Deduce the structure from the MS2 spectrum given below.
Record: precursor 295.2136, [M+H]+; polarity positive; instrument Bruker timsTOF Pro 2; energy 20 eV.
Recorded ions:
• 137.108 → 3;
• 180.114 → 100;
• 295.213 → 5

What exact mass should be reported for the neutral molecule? 294.2056
Write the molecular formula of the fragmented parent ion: C15H27N4O2+
Assign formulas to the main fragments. 180.114 C9H14N3O+, 137.108 C8H13N2+
Identify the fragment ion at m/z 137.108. C8H13N2+
The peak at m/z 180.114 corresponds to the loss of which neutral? C6H13NO
MolecularFormula: C15H26N4O2
Ring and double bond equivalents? 5
What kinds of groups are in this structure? urea, morpholine, imidazole
Give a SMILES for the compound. C(=O)(NCc1nccn1CC(C)C)N1CCOCC1CC
